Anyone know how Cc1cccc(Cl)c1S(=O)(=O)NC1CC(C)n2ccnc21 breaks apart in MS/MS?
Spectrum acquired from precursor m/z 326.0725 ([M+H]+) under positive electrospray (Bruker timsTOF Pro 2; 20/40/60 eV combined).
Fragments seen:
m=68.037;h=3 <C3H4N2+>
m=81.046;h=6 <C4H5N2+>
m=95.048;h=3
m=95.061;h=2 <C5H7N2+>
m=106.053;h=22 <C6H6N2+>
m=108.056;h=2 <C5H6N3+>
m=119.061;h=12 <C7H7N2+>
m=121.076;h=100 <C7H9N2+>
m=125.016;h=4 <C7H6Cl+>
m=136.087;h=3 <C7H10N3+>
m=137.095;h=3
m=326.073;h=80 <C14H17ClN3O2S+>
Collision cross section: 169.2
